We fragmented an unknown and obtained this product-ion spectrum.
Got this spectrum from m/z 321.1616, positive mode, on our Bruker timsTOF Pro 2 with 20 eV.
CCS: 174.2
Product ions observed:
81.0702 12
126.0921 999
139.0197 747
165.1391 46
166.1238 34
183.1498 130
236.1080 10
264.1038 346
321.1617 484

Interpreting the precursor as [M+H]+ gives M = 321.1616 - 1.0073, i.e. 320.1543 Da.
How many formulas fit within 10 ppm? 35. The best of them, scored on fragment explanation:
C17H21FN2O3 +2.2 ppm, 100%
C13H20N8S +3.6 ppm, 100%
C20H20N2O2 +5.8 ppm, 100%
C15H21ClN6 +8.4 ppm, 100%
While C17H21FN2O3 and C13H20N8S explain an equal share of the peaks, the assignment goes to C17H21FN2O3 (+2.2 ppm, RDBE 8).
Can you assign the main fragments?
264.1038 C14H15FNO3+, loss of C3H7N
183.1498 C10H19N2O+, loss of C7H3FO2
165.1391 C10H17N2+, loss of C7H5FO3
139.0197 C7H4FO2+, loss of C10H18N2O
126.0921 C7H12NO+, loss of C10H10FNO2
Candidate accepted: O=C(NC1CCCC(C(=O)NC2CC2)C1)c1cc(F)ccc1O, C17H21FN2O3.
